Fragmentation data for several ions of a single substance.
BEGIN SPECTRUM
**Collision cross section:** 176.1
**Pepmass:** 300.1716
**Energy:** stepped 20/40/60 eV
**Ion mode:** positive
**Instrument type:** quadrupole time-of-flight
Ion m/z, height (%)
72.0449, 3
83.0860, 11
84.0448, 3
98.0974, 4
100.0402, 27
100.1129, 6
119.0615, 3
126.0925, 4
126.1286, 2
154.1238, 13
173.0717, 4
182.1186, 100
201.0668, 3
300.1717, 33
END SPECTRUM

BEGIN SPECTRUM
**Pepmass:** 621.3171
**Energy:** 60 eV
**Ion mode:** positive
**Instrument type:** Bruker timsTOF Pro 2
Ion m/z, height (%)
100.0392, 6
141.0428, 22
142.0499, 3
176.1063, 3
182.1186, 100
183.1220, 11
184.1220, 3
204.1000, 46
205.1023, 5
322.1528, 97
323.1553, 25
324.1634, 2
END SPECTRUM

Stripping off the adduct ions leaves 299.1643 from 300.1716 as [M+H]+, 299.1639 from 621.3171 as [2M+Na]+.
FORMULA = C17H21N3O2
FRAGMENTS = from the [M+H]+ precursor, 154.1238 C9H16NO+; 126.0925 C7H12NO+; 100.1129 C6H14N+; 98.0974 C6H12N+; 83.0860 C6H11+
SMILES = CC1(C)CCN(C(=O)CCc2nc(-c3ccccc3)no2)C1
